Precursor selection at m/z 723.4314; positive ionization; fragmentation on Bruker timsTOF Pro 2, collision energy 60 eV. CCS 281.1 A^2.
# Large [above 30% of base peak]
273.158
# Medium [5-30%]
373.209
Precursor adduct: [2M+Na]+. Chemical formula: C19H30N2O4. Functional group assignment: amide; carbamate; furan. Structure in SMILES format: Cc1ccc(C(=O)NCC2(NC(=O)OC(C)(C)C)CCCCCC2)o1.
